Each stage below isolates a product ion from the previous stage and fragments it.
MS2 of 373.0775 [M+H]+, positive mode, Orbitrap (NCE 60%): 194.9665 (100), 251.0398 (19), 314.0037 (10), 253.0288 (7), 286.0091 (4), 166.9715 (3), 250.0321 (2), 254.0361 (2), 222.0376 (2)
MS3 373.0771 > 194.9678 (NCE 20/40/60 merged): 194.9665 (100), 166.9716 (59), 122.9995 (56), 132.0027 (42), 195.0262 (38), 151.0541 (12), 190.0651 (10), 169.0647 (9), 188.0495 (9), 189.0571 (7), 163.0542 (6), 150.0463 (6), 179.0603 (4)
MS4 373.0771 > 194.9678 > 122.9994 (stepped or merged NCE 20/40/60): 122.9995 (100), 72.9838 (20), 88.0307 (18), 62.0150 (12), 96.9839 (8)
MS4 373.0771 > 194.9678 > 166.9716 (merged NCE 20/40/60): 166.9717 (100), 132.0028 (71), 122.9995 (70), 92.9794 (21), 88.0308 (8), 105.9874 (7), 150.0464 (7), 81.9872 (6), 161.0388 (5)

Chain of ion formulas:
C19H18ClN2O2S+ -(C10H14N2O)-> C9H4ClOS+ -(CO)-> C8H4ClS+
Formula	C19H17ClN2O2S
Smiles	CC(C)NC(=O)c1cccc(NC(=O)c2sc3ccccc3c2Cl)c1
